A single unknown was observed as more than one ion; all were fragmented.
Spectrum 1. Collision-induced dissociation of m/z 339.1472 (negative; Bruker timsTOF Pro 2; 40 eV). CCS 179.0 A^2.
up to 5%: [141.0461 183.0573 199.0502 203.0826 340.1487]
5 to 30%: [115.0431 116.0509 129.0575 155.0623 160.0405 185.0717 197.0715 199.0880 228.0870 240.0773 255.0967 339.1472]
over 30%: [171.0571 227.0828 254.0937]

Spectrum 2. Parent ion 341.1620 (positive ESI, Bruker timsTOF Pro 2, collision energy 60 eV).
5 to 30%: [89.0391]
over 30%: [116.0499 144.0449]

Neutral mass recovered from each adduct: 340.1545 from 339.1472 as [M-H]-, 340.1547 from 341.1620 as [M+H]+.
Best-fit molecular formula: C18H20N4O3
Can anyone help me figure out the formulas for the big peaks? from the [M-H]- precursor, 227.0828 C13H11N2O2-, 199.0880 C12H11N2O-, 185.0717 C11H9N2O-, 171.0571 C10H7N2O-, 115.0431 C8H5N-
Enter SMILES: CC(C)c1nnc(C2CN(C(=O)c3ccc4cc[nH]c4c3)CCO2)o1
Annotated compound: 6-{2-[5-(propan-2-yl)-1,3,4-oxadiazol-2-yl]morpholine-4-carbonyl}-1H-indole
